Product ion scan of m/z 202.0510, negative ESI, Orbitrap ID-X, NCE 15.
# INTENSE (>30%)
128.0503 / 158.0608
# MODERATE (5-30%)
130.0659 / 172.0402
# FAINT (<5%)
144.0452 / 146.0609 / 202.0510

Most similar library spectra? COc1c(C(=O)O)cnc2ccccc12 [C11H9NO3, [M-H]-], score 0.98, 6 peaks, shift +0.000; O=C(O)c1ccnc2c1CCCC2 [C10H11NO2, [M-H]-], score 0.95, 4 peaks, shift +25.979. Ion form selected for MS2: [M-H]-. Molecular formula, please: C11H9NO3. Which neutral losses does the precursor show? CH2O (formaldehyde) to 172.0402, CO2 (carbon dioxide) to 158.0608. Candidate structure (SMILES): COc1cnc2ccccc2c1C(=O)O.
